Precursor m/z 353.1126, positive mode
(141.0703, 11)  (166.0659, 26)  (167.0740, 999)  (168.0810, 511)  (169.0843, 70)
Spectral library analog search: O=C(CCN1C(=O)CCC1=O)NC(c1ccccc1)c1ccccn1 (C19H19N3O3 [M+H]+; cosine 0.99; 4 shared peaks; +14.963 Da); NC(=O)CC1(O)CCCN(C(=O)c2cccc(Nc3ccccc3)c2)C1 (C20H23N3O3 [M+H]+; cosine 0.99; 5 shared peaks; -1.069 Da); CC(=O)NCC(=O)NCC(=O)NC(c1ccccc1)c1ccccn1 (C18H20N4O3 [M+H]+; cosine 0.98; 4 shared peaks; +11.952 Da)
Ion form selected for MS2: [M+H]+
Neutral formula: C20H17FN2OS
Major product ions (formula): 168.0810 C12H10N+
Number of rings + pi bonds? 13
Best-matching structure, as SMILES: O=C(CSc1ccc(F)cc1)NC(c1ccccc1)c1ccccn1
Compound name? 2-[(4-fluorophenyl)sulfanyl]-N-[phenyl(pyridin-2-yl)methyl]acetamide
MS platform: Bruker timsTOF Pro 2
Energy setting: 60 eV
Collision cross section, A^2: 178.1
